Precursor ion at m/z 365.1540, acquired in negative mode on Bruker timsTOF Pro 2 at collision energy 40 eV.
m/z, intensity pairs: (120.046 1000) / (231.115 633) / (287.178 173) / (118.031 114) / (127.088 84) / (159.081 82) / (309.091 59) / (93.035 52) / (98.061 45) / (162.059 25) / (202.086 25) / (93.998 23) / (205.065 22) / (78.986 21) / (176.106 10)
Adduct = [M-H]-
Fragments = 309.091 C14H17N2O4S-; 287.178 C17H23N2O2-; 231.115 C13H15N2O2-; 159.081 C11H11O-; 127.088 C6H11N2O-; 120.046 C7H6NO-; 118.031 C7H4NO-; 93.035 C6H5O-
Formula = C18H26N2O4S
Groups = amide; sulfonamide; benzene ring; piperidine
Smiles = CC1(C)CC(NC(=O)C2CCCN(S(C)(=O)=O)C2)c2ccccc2O1
